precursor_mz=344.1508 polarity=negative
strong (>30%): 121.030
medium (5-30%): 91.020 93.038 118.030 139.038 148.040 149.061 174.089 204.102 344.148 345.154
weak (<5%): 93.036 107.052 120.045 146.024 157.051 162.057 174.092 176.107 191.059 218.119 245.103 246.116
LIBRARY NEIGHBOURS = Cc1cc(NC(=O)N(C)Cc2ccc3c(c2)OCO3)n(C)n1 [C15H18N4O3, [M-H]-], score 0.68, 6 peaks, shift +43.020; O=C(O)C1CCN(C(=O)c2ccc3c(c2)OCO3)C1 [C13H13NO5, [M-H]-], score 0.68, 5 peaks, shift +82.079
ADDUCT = [M-H]-
CANDIDATE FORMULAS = C19H23NO5 (+1.3 ppm), C17H20FN5O2 (-5.9 ppm), C9H25Cl2N9O (+6.3 ppm), C17H22F3NO3 (+8.4 ppm); 50 CHNOPSFCl formulas within 10 ppm
FORMULA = C19H23NO5
SMILES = O=C(O)C1CCC(C(=O)N(Cc2ccc3c(c2)OCO3)CC2CC2)C1
NAME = rac-(1R,3S)-3-{[(1,3-dioxaindan-5-yl)methyl](cyclopropylmethyl)carbamoyl}cyclopentane-1-carboxylic acid
INSTRUMENT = Bruker timsTOF Pro 2
COLLISION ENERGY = 40 eV
CCS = 189.0
